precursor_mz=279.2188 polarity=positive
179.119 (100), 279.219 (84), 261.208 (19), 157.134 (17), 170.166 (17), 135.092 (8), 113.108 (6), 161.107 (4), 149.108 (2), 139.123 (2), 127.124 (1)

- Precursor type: [M+H]+
- Candidate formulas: C12H27FN4O2 (-1.0 ppm), C15H26N4O (+3.1 ppm), C14H30O5 (+7.9 ppm); 7 CHNOPSFCl formulas within 10 ppm
- Formula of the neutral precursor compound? C15H26N4O
- What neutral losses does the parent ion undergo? H2O (water) to 261.208
- 2D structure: Cc1cccc(N(C)CC(O)CN2CCN(C)CC2)n1
- What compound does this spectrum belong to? 1-[methyl(6-methylpyridin-2-yl)amino]-3-(4-methylpiperazin-1-yl)propan-2-ol
- Instrument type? Bruker timsTOF Pro 2
- Energy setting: 20 eV
